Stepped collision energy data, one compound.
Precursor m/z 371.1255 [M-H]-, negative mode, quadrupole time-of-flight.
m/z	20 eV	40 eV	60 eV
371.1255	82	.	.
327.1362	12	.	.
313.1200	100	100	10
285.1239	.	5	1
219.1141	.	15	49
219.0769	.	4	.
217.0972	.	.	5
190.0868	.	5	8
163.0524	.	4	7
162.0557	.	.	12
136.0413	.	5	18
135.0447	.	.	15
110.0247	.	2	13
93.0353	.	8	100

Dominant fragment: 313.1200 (C17H17N2O4-) at low energy, 93.0353 (C6H5O-) at high energy.
Composition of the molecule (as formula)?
C19H20N2O6
Predicted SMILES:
O=C(O)COc1cccc(C(=O)NC2CCN(C(=O)c3ccoc3)CC2)c1
